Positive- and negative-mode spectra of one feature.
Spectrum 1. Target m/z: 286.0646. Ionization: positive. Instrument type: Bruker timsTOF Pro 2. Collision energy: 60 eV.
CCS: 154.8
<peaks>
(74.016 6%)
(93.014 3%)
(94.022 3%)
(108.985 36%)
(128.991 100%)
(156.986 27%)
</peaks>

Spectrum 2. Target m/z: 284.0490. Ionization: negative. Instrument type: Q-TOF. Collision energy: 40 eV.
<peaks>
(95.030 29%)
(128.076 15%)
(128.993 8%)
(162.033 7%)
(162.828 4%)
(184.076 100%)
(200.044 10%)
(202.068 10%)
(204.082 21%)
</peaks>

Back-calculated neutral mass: 285.0573 from 286.0646 as [M+H]+, 285.0563 from 284.0490 as [M-H]-.
Formula	C13H13ClFNO3
Fragments	from the [M-H]- precursor, 204.082 C12H11FNO-, 202.068 C12H9FNO-, 184.076 C12H10NO-, 128.993 C6H3ClF-, 95.030 C6H4F-
Smiles	O=C(O)C1CCCCN1C(=O)c1cccc(F)c1Cl
